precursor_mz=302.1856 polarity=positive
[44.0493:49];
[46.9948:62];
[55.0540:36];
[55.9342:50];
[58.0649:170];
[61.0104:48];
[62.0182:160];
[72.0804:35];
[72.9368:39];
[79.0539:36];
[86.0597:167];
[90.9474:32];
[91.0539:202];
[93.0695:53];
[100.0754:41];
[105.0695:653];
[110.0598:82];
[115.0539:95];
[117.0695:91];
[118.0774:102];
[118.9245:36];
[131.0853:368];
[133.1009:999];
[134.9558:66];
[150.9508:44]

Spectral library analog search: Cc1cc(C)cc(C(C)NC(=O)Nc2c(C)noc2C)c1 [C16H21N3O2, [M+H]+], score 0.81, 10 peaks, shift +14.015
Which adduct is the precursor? [M+H]+
Formula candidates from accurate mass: C14H27ClF3N (-0.3 ppm), C12H23F4N3O (+2.0 ppm), C17H23N3O2 (-2.3 ppm), C8H25FN7O2P (-2.7 ppm); 8 CHNOPSFCl formulas within 5 ppm
Which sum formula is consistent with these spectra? C17H23N3O2
Can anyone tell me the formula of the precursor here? C17H24N3O2+
Notable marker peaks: 91.0539 = benzyl/tropylium
Inferred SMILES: CCc1onc(C)c1NC(=O)NC(C)c1cc(C)cc(C)c1
Instrument: Orbitrap ID-X
Collision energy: NCE 60
